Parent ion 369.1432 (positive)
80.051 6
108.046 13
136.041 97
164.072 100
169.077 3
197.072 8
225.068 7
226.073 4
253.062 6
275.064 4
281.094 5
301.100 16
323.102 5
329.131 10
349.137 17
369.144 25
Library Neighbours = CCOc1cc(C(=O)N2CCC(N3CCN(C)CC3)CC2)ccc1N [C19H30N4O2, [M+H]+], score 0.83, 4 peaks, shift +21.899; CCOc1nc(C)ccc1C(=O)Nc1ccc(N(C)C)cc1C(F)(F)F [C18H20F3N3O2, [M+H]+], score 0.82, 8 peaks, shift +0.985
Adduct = [M+H]+
Neutral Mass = 368.1348
Formula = C18H19F3N2O3
Fragments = 349.137 C18H19F2N2O3+; 329.131 C18H18FN2O3+; 301.100 C16H14FN2O3+
Smiles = c1(NC(=O)c2ccc(C)nc2OCC)ccc(OCC)cc1C(F)(F)F
Instrument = Bruker timsTOF Pro 2
Collision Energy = 20/40/60 eV combined
Ccs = 183.7
